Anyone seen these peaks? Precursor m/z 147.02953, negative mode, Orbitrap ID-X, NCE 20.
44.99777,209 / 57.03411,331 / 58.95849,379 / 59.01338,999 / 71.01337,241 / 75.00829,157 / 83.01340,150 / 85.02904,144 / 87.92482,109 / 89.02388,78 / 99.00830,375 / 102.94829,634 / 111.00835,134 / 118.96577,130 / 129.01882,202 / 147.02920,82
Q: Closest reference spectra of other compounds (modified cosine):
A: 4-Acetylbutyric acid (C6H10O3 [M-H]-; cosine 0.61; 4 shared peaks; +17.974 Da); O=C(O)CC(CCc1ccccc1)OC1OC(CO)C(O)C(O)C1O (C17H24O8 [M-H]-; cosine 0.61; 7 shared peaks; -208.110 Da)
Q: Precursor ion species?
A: [M-H]-
Q: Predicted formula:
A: C5H8O5
Q: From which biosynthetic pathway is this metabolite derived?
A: Carbohydrates; Saccharides; Monosaccharides
Q: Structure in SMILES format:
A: O=C1OC(CO)C(O)C1O
Q: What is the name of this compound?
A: D-Ribono-1,4-lactone
Q: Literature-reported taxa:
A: Austrocedrus chilensis
